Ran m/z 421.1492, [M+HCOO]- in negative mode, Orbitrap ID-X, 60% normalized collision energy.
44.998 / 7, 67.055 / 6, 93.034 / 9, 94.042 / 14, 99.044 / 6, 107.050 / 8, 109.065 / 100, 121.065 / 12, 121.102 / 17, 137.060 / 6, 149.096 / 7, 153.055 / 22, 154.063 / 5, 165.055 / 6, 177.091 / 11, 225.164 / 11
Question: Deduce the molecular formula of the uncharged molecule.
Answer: C20H24O7
Question: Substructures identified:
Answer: carboxylic acid; lactone; alcohol
Question: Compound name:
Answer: Demethoxydeacetoxypseudolaric acid b
Question: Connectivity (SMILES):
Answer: CC(=CC=CC1(C)OC(=O)C23CC=C(C(=O)O)CCC2(O)C1CC3)C(=O)O
